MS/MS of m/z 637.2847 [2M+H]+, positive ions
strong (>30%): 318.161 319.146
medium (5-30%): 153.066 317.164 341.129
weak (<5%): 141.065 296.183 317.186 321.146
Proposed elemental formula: C17H19FN2O3
Product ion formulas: 153.066 C7H9N2O2+
Inferred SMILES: O=C(NCc1ccoc1)NCC1CCOC1c1ccc(F)cc1
Instrument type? Bruker timsTOF Pro 2
Energy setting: 20 eV
Collision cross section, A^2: 240.1
